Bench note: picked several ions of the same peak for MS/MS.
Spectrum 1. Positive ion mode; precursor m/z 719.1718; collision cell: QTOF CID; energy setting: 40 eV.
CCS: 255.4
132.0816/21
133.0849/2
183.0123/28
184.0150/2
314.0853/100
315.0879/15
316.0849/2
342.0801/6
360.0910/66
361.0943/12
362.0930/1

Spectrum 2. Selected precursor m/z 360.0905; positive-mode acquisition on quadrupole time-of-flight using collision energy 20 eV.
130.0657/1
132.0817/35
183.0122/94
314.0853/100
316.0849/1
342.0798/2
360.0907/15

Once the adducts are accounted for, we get 359.0823 from 719.1718 as [2M+H]+, 359.0832 from 360.0905 as [M+H]+.
Q: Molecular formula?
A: C18H17NO5S
Q: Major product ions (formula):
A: from the [M+H]+ precursor, 314.0853 C17H16NO3S+; 183.0122 C8H7O3S+; 132.0817 C9H10N+
Q: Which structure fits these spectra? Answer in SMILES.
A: CS(=O)(=O)c1cccc(C(=O)N2Cc3ccccc3CC2C(=O)O)c1
